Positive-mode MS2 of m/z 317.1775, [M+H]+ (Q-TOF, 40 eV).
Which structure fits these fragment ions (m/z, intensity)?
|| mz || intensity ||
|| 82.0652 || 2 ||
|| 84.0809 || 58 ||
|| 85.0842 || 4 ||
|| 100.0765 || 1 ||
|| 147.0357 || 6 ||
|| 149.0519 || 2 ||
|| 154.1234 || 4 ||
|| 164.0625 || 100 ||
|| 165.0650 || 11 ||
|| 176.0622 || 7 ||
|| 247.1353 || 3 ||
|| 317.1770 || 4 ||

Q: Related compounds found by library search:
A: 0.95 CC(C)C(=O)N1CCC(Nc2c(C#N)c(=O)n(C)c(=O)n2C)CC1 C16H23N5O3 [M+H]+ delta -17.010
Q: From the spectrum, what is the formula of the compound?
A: C17H21FN4O
Q: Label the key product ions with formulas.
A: 176.0622 C9H7FN3+, 164.0625 C8H7FN3+, 154.1234 C9H16NO+, 147.0357 C8H4FN2+, 84.0809 C5H10N+
Q: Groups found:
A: amide; benzene ring; piperidine; pyrimidine; aryl fluoride
Q: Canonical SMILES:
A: CC(C)C(=O)N1CCC(Nc2ncnc3cccc(F)c23)CC1
